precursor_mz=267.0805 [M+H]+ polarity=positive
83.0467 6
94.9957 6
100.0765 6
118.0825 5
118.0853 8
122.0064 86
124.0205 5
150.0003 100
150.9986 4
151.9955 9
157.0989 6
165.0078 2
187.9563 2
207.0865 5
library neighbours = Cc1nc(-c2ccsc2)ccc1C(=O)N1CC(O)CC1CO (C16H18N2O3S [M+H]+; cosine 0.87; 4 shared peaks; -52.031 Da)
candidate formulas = C12H11F5O (+0.8 ppm), C12H14N2O3S (+2.7 ppm), C11H16ClFO4 (+4.2 ppm), C15H10F4 (+5.1 ppm), C9H13ClF2N4O (-5.2 ppm); 32 CHNOPSFCl formulas within 10 ppm
formula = C12H14N2O3S
precursor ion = C12H15N2O3S+
smiles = C1OCC(CNC(=O)c2cc3sccc3[nH]2)C1O
instrument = Bruker timsTOF Pro 2
collision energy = 40 eV
ccs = 160.4
